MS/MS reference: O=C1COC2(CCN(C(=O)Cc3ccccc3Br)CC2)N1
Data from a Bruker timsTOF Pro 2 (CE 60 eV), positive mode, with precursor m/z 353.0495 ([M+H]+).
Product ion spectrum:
# +++ over 30%
168.9653 [C7H6Br+]
# ++ 5 to 30%
70.0661 [C4H8N+], 82.0662 [C5H8N+], 89.0395 [C7H5+], 90.0475 [C7H6+]
CCS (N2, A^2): 173.1
